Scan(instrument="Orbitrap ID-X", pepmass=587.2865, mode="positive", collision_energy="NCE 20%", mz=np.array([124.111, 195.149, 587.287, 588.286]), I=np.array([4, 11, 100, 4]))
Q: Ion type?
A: [M+H]+
Q: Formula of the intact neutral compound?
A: C33H38N4O6
Q: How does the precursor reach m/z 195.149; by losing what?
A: C22H20N2O5
Q: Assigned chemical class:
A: Camptothecins
Q: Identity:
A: irinotecan
Q: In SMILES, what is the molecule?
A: CCc1c2c(nc3ccc(OC(=O)N4CCC(N5CCCCC5)CC4)cc13)-c1cc3c(c(=O)n1C2)COC(=O)C3(O)CC
Q: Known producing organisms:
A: Taiwanofungus camphoratus, Glycyrrhiza glabra
